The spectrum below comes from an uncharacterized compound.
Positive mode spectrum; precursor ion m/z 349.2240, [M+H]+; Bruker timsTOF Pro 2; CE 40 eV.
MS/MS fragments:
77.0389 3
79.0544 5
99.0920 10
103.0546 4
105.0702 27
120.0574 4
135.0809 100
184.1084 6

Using [M+H]+, the arithmetic 349.2240 - 1.0073 gives 348.2167 Da for M.
Elemental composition C18H28N4O3 (+1.7 ppm, RDBE 7), picked from 22 formulas within 10 ppm.
How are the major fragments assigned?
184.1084 C8H14N3O2+, loss of C10H15NO
135.0809 C9H11O+, loss of C9H18N4O2
105.0702 C8H9+, loss of C10H20N4O3
103.0546 C8H7+, loss of C10H22N4O3
99.0920 C5H11N2+, loss of C13H18N2O3
79.0544 C6H7+, loss of C12H22N4O3
ID: CNC(=O)NC(=O)CCN1CCN(C(C)c2ccccc2OC)CC1  FORMULA: C18H28N4O3
The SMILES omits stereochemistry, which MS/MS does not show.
